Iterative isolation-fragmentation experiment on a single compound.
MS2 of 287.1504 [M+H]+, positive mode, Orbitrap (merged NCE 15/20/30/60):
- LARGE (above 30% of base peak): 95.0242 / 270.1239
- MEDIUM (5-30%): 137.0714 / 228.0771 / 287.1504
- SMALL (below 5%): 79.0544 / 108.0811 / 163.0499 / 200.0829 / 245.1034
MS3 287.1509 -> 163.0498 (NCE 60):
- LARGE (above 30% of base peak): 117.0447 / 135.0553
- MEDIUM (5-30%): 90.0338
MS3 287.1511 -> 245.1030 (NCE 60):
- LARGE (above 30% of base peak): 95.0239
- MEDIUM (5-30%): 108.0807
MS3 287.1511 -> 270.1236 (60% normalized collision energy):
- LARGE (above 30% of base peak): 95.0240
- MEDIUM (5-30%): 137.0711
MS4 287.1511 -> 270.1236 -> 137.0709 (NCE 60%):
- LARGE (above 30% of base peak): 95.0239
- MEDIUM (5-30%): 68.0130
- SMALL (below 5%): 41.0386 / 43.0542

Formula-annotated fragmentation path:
C15H19N4O2+ -(C7H12N2)-> C8H7N2O2+
C15H19N4O2+ -(C3H6)-> C12H13N4O2+
C15H19N4O2+ -(H3N)-> C15H16N3O2+ -(C8H7NO)-> C7H9N2O+
{"formula": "C15H18N4O2", "smiles": "Cc1ccc(C(N)=O)cc1NC(=O)c1cnn(C(C)C)c1"}
